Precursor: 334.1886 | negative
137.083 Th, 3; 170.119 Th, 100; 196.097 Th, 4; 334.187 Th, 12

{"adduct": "[M-H]-", "neutral_mass": "335.1957", "formula": "C16H25N5O3", "fragments": "196.097 C10H14NO3-; 170.119 C9H16NO2-", "groups": "carboxylic acid; urea; pyrimidine", "smiles": "CC(NC(=O)Nc1cnc(N(C)C)nc1)C1CC(C(=O)O)C1(C)C", "instrument": "Bruker timsTOF Pro 2", "collision_energy": "20 eV", "ccs": "200.3"}
